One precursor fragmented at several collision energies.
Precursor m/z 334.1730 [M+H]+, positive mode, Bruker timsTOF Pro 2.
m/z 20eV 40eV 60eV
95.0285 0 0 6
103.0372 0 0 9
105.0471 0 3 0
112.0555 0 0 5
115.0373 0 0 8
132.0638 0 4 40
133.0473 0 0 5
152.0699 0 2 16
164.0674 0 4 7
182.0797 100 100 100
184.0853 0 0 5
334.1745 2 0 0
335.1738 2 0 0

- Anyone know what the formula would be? C15H22F3N3O2
- Can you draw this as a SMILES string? Cn1cc(C2OCCC2CN2CCC(O)(C(F)(F)F)CC2)cn1
